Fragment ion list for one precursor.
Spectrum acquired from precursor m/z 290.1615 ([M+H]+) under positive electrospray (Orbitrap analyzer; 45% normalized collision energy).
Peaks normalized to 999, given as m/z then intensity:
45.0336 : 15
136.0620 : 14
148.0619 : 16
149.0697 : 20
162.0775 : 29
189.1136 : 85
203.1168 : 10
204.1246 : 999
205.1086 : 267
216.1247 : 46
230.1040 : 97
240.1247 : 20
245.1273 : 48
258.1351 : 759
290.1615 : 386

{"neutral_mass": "289.1539", "formula": "C14H19N5O2", "smiles": "COCCc1nc(-c2cnc(C3CCCC3)nc2N)no1"}
